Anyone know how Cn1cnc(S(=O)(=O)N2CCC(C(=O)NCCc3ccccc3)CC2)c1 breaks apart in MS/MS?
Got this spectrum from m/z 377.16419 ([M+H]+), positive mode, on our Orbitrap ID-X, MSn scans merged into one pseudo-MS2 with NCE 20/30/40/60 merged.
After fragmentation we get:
42.03383 / 225 [C2H4N+]; 67.05412 / 123 [C5H7+]; 81.04459 / 163 [C4H5N2+]; 82.06500 / 287 [C5H8N+]; 105.06979 / 120 [C8H9+]; 131.02728 / 115; 162.03310 / 96 [C4H8N3O2S+]; 163.01706 / 999; 174.03316 / 760 [C5H8N3O2S+]; 228.08015 / 467 [C9H14N3O2S+]; 256.07497 / 416 [C10H14N3O3S+]; 377.16381 / 703 [C18H25N4O3S+]
